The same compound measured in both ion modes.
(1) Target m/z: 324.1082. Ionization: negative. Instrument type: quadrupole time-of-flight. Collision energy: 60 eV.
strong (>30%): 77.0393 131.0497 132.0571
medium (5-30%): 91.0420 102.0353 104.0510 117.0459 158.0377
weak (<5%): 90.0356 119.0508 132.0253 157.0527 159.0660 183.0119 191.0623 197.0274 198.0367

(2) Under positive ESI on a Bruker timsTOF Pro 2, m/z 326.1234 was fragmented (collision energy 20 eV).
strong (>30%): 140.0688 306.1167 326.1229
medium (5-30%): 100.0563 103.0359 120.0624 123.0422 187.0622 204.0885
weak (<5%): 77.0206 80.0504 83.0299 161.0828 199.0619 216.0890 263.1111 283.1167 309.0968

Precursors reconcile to 325.1155 from 324.1082 as [M-H]-, 325.1161 from 326.1234 as [M+H]+.
Formula: C14H14F3N5O
Fragments: from the [M+H]+ precursor, 306.1167 C14H14F2N5O+, 204.0885 C9H10N5O+, 187.0622 C9H7N4O+, 140.0688 C5H9F3N+, 103.0359 C5H5F2+
Smiles: O=C(NCC1CC1C(F)(F)F)Nc1cnn(-c2ccccc2)n1
